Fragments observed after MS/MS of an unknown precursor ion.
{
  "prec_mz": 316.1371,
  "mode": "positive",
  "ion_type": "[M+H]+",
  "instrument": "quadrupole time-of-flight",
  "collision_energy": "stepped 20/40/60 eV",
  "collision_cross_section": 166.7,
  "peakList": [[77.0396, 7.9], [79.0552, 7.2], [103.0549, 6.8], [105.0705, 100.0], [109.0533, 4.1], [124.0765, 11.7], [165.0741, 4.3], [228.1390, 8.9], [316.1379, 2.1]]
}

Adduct [M+H]+ -> M = 316.1371 - 1.0073 = 315.1298 Da
Accurate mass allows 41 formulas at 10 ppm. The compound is C18H21NO2S (+1.7 ppm, 9 rings plus double bonds).
Major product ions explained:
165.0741 C10H13S+, loss of C8H9NO2
124.0765 C7H10NO+, loss of C11H12OS
109.0533 C6H7NO+, loss of C12H15OS
105.0705 C8H9+, loss of C10H13NO2S
103.0549 C8H7+, loss of C10H15NO2S
79.0552 C6H7+, loss of C12H15NO2S
77.0396 C6H5+, loss of C12H17NO2S; phenyl
Structural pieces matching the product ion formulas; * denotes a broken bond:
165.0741 *C(C)SCc1ccccc1C
124.0765 *Nc1ccccc1OC
109.0533 *Nc1ccccc1O*
105.0705 *Cc1ccccc1C
Verdict: COc1ccccc1NC(=O)C(C)SCc1ccccc1C (formula C18H21NO2S).
